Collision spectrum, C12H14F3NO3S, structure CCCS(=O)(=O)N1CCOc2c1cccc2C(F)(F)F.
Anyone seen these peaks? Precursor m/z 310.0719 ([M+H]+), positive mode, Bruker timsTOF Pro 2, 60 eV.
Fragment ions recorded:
| 88.986 | 34 |
| 101.021 | 26 |
| 113.021 | 16 |
| 114.029 | 26 |
| 123.014 | 18 |
| 127.036 | 29 |
| 133.026 | 38 | C6H4F3+
| 140.031 | 34 |
| 142.023 | 16 | C7H4F2O+
| 144.992 | 36 |
| 154.011 | 18 |
| 154.046 | 16 | C8H6F2N+
| 157.987 | 17 |
| 160.987 | 27 |
| 163.996 | 19 |
| 168.026 | 18 |
| 178.978 | 28 |
| 184.004 | 67 |
| 188.032 | 100 | C8H5F3NO+
| 202.047 | 37 |
